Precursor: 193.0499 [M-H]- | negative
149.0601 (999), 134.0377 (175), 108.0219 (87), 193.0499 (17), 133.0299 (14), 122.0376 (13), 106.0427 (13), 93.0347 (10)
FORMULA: C10H10O4
FRAGMENTS: 134.0377 C8H6O2-; 108.0219 C6H4O2-
SMILES: O=C(O)C1COc2c(O)cccc2C1
INSTRUMENT: Orbitrap ID-X
COLLISION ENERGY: stepped or merged NCE 15/20/60
